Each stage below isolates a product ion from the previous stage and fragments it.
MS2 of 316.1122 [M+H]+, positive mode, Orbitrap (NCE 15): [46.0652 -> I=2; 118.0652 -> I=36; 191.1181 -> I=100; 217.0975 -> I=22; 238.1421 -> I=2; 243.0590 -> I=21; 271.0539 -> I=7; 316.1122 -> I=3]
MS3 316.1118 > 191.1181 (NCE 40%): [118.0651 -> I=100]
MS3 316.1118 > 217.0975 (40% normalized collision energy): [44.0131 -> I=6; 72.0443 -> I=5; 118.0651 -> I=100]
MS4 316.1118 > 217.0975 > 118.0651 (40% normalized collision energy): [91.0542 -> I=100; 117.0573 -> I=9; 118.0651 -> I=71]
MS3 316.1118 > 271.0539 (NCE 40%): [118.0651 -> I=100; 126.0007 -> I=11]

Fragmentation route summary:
C16H18N3O2S+ -(C5H3NOS)-> C11H15N2O+
C16H18N3O2S+ -(C4H5NS)-> C12H13N2O2+ -(C4H5NO2)-> C8H8N+
C16H18N3O2S+ -(C2H7N)-> C14H11N2O2S+
- what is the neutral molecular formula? C16H17N3O2S
- Which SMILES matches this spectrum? CCNC(=O)C1Cc2ccccc2N1C(=O)Nc1cccs1
